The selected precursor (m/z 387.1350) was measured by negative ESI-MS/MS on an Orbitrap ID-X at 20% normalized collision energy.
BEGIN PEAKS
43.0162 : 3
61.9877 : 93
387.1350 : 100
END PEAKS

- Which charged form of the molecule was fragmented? [M-H]-
- So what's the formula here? C23H20N2O4
- Translate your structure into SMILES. Cc1ccc(C(=O)N(C)c2ccccc2)cc1NC(=O)c1ccc2c(c1)OCO2
